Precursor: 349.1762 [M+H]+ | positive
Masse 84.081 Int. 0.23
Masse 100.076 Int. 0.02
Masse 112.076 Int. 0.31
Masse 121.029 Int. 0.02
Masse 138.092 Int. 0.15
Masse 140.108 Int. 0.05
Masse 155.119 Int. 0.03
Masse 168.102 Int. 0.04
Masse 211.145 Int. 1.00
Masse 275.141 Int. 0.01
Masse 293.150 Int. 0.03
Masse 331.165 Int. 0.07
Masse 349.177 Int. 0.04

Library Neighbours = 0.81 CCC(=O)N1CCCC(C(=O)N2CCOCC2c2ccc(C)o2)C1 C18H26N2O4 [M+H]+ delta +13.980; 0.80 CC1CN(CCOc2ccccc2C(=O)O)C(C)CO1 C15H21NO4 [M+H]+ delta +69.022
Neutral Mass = 348.1685
Formula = C18H24N2O5
Smiles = CCC(=O)N1CCCC(C(=O)NCCOc2ccc(C(=O)O)cc2)C1
Instrument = Bruker timsTOF Pro 2
Collision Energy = stepped 20/40/60 eV
Ccs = 177.6
